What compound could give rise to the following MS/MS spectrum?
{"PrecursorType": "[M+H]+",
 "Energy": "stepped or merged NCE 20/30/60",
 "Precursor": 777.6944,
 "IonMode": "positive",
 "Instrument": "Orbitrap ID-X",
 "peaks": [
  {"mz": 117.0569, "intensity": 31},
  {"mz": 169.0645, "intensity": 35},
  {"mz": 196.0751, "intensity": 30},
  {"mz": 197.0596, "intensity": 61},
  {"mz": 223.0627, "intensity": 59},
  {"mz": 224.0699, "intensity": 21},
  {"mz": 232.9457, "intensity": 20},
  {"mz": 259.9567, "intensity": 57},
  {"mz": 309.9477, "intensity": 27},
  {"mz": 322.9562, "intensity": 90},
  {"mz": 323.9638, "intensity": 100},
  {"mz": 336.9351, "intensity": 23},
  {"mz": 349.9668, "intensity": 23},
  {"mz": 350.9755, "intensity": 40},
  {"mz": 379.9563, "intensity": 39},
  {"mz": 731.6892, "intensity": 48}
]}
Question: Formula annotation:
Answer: C15H11I4NO4
Question: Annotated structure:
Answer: NC(Cc1cc(I)c(Oc2cc(I)c(O)c(I)c2)c(I)c1)C(=O)O
Question: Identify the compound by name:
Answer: D-Thyroxine
Question: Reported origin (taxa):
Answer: Homo sapiens
